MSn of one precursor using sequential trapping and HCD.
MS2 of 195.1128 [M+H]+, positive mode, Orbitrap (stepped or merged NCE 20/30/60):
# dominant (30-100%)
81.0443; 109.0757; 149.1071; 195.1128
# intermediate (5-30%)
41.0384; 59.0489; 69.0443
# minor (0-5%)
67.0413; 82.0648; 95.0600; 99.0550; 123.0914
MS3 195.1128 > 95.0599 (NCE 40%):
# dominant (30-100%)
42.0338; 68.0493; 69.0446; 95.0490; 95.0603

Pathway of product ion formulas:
C10H15N2O2+ -(C5H8O2)-> C5H7N2+
Top-ranked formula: C10H14N2O2
Can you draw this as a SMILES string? CC(C)(C(=O)O)n1ccc(C2CC2)n1
